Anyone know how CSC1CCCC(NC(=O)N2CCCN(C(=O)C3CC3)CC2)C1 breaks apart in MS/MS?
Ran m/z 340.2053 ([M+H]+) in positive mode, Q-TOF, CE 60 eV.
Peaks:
mz = [69.035, 73.077, 79.055, 81.071, 84.082, 97.065, 98.060, 99.056, 99.093, 101.108, 126.092, 127.087]
rel = [22, 5, 6, 11, 12, 3, 6, 3, 6, 100, 20, 25]
